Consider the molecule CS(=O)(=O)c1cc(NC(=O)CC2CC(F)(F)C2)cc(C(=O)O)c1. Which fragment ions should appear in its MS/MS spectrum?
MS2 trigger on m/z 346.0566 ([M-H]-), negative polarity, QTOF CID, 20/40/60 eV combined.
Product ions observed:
weak [≤ 5 %]: 287.0429 202.0671 134.0254. medium [5–30 %]: 346.0590 239.0768 78.9866 63.9633. strong [> 30 %]: 302.0673 222.0746.
Collision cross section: 184.0
